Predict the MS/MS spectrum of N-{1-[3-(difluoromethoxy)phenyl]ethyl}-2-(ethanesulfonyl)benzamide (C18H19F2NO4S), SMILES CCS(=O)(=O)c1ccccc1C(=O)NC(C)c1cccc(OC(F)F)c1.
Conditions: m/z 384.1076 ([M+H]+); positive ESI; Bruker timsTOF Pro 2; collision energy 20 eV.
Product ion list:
Tall (over 30%): 171.0623 [C9H9F2O+], 197.0276
Medium (5 to 30%): 199.0242, 214.0538 [C9H12NO3S+]
Short (up to 5%): 168.9958 [C7H5O3S+]
CCS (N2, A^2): 182.4
